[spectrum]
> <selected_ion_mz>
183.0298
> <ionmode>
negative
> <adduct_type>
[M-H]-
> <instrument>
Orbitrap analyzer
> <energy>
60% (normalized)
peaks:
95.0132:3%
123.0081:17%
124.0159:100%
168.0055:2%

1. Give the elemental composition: C8H8O5
2. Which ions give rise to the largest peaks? 123.0081 C6H3O3-, 95.0132 C5H3O2-
3. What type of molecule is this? Benzenoids / Benzene and substituted derivatives
4. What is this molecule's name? 2,3-Dihydroxy-4-methoxybenzoic acid
5. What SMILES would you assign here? C(=O)(O)c1ccc(OC)c(O)c1O
